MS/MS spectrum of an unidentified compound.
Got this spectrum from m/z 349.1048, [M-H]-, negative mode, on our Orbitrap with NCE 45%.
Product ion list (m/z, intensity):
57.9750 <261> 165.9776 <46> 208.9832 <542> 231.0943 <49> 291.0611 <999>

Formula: C17H22N2O2S2
Rdbe: 8
Groups: thiophene, pyrimidine
Smiles: CC1(C)Cc2c(sc3[nH]c(=S)n(C4CCCCC4)c(=O)c23)CO1
